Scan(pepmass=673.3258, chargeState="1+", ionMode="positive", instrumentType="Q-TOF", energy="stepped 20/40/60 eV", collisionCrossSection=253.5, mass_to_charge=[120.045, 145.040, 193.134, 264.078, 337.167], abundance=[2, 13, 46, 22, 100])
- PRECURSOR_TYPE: [2M+H]+
- Proposed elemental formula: C19H20N4O2
- Fragment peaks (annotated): 337.167 C19H21N4O2+, 264.078 C15H10N3O2+, 193.134 C11H17N2O+, 145.040 C8H5N2O+
- Which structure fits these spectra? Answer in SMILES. [nH]1nc(C(=O)Nc2cccc(C(=O)N(CC)CC)c2)c2ccccc12
